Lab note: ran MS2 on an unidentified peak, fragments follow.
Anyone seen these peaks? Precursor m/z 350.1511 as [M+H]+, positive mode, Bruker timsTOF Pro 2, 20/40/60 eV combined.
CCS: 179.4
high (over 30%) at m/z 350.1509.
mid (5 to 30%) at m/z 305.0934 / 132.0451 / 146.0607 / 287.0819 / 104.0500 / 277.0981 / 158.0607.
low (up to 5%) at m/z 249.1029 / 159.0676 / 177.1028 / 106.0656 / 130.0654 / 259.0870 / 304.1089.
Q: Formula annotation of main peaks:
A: 305.0934 C18H13N2O3+, 287.0819 C18H11N2O2+, 146.0607 C9H8NO+, 132.0451 C8H6NO+, 104.0500 C7H6N+
Q: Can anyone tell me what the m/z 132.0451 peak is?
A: C8H6NO+
Q: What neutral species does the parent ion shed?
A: C2H7N (dimethylamine or ethylamine) to 305.0934
Q: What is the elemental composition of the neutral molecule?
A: C20H19N3O3
Q: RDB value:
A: 13
Q: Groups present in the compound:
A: amide; benzene ring; pyridine
Q: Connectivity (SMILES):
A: CCNC(=O)c1cccc(NC(=O)Cn2ccc(=O)c3ccccc32)c1
Q: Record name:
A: N-ethyl-3-[2-(4-oxo-1,4-dihydroquinolin-1-yl)acetamido]benzamide
